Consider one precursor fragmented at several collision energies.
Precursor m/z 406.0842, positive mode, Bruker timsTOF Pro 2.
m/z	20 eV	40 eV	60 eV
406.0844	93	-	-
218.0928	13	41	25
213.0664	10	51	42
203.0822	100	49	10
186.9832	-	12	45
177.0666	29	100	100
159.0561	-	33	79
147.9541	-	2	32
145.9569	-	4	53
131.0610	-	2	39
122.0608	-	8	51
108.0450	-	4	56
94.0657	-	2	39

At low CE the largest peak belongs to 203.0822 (C11H11N2O2+); by high CE, 177.0666 (C9H9N2O2+) is largest.
ADDUCT	[M+H]+
FRAGMENTS	218.0928 C11H12N3O2+; 203.0822 C11H11N2O2+; 186.9832 C7H5Cl2N2+; 177.0666 C9H9N2O2+; 159.0561 C9H7N2O+; 145.9569 C5H2Cl2N+; 131.0610 C8H7N2+
FORMULA	C18H17Cl2N5O2
SMILES	Cc1cc(C(=O)N2CCN(c3ncc(Cl)cc3Cl)CC2)c2c(C)noc2n1
